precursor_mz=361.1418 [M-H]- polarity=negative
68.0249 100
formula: C19H18N6O2
smiles: NC(=O)N1CCc2cc(NC(=O)c3ccccc3Cn3cncn3)ccc21
instrument: Orbitrap ID-X
collision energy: 60% (normalized)
